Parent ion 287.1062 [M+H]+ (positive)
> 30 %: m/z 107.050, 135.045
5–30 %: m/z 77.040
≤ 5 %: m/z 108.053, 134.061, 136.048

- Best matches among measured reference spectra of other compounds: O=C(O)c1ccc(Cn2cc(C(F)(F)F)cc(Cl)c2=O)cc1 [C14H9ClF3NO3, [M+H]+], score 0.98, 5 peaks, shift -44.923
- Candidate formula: C12H18N2O4S
- Annotate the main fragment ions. 135.045 C8H7O2+, 107.050 C7H7O+, 77.040 C6H5+
- Mass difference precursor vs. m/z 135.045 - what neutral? C4H12N2O2S
- SMILES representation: CCN(CC)S(=O)(=O)NCc1ccc(C(=O)O)cc1
- Which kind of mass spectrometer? Bruker timsTOF Pro 2
- Collision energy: 40 eV
- CCS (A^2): 157.8
